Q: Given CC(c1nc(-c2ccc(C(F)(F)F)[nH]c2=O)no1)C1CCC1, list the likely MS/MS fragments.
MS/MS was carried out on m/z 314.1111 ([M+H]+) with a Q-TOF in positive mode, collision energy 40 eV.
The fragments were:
peaks:
  - [184.0319, 1.000, "C7H4F2N3O+"]
  - [83.0855, 0.663, "C6H11+"]
  - [141.0260, 0.311]
  - [204.0371, 0.124, "C10H4F2N3+"]
  - [169.0203, 0.040]
  - [81.0698, 0.027, "C6H9+"]
